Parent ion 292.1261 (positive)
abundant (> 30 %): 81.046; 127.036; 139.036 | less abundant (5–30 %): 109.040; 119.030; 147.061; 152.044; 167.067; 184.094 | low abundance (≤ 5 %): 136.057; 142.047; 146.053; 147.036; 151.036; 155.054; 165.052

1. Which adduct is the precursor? [M+H]+
2. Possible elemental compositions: C15H15F2N3O (+1.7 ppm), C8H12F3N9 (+7.0 ppm), C12H19F2N3OS (-9.8 ppm); 25 CHNOPSFCl formulas within 10 ppm
3. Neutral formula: C15H15F2N3O
4. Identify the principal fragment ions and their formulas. 167.067 C10H9F2+; 152.044 C9H6F2+; 139.036 C8H5F2+; 127.036 C7H5F2+; 109.040 C5H5N2O+
5. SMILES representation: c1cc(CC(=O)NCC2(c3ccc(F)cc3F)CC2)[nH]n1
6. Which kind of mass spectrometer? Bruker timsTOF Pro 2
7. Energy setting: 40 eV
8. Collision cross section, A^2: 165.9
